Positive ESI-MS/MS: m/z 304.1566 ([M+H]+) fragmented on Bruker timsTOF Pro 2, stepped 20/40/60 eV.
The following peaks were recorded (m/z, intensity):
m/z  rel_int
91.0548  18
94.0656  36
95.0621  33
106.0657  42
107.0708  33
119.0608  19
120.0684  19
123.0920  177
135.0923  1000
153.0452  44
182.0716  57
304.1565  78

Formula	C18H17N5
Smiles	Cn1nc2c(c1CNc1cc(C#N)c3ccccc3n1)CCC2
